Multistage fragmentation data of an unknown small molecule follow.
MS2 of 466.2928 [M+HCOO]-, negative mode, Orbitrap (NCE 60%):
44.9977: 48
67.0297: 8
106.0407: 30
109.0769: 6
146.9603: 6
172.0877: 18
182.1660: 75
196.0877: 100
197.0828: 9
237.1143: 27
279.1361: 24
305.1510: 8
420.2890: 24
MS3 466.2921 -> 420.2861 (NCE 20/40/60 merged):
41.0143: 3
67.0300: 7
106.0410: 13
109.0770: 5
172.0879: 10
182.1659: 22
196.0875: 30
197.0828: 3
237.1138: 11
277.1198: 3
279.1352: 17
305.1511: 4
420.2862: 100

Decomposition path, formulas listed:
C25H36N7O2- -(CH2O2)-> C24H34N7-
Best-fit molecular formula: C24H35N7. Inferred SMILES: CCN(CC)CCCC(C)Nc1nc(C)cc(Nc2ccc3nc(C)cc(N)c3c2)n1.
